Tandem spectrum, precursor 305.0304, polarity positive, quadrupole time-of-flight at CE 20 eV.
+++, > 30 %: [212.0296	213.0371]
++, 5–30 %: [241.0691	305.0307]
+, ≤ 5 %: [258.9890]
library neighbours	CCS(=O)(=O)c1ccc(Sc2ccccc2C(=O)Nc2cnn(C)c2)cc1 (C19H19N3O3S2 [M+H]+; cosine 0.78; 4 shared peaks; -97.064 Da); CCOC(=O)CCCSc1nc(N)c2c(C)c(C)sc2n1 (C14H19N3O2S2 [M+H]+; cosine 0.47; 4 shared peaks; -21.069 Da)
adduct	[M+H-H2O]+
formula	C15H14O4S2
groups	carboxylic acid; sulfone; benzene ring
name	2-{[4-(ethanesulfonyl)phenyl]sulfanyl}benzoic acid
smiles	CCS(=O)(=O)c1ccc(Sc2ccccc2C(=O)O)cc1
